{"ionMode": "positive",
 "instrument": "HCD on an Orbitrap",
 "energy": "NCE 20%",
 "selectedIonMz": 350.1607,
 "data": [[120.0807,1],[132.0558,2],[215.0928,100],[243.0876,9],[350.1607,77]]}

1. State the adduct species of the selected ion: [M+H]+
2. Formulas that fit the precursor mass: C11H20F5N5O2 (-0.8 ppm), C19H19N5O2 (-1.3 ppm), C10H21FN9O2P (-1.6 ppm), C10H25ClFN5O5 (+1.7 ppm), C13H24ClF4N3O (-2.8 ppm); 27 CHNOPSFCl formulas within 5 ppm
3. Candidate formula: C19H19N5O2
4. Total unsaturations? 13
5. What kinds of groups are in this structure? amide, benzene ring, pyridine
6. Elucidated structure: O=C(Cn1nc(-c2cccnc2)n(C2CC2)c1=O)Nc1ccccc1C
